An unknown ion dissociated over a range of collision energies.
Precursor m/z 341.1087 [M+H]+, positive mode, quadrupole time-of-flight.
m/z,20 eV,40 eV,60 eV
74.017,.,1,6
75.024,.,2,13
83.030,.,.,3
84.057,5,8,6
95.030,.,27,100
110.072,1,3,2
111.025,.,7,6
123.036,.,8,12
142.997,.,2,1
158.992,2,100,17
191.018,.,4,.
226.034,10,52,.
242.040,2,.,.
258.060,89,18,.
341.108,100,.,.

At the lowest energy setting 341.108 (C14H18FN4O3S+) is the base peak; at the highest, 95.030 (C6H4F+) is.
What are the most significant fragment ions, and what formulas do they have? 258.060 C11H13FNO3S+, 226.034 C10H9FNO2S+, 158.992 C6H4FO2S+, 95.030 C6H4F+. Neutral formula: C14H17FN4O3S. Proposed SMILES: COC1CC(c2nncn2C)N(S(=O)(=O)c2ccccc2F)C1. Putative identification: 3-[(2S,4R)-1-(2-fluorobenzenesulfonyl)-4-methoxypyrrolidin-2-yl]-4-methyl-4H-1,2,4-triazole.
